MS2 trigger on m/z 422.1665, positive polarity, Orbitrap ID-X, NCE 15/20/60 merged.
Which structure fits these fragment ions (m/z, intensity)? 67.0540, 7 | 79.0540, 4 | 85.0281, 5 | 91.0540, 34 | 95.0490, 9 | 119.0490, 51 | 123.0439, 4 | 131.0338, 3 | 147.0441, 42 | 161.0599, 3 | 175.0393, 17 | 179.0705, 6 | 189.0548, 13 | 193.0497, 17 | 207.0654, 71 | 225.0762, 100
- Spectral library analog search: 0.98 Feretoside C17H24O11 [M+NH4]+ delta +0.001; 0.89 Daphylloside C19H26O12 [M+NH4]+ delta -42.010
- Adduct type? [M+NH4]+
- State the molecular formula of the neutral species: C17H24O11
- Fragmentation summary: 225.0762 C11H13O5+; 207.0654 C11H11O4+; 119.0490 C8H7O+
- Name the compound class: Terpene glycosides
- SMILES: OC1C(O)C(CO)OC(OC2OC=C(C(=O)OC)C3C=CC(O)(CO)C23)C1O
- Name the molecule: Gardenoside
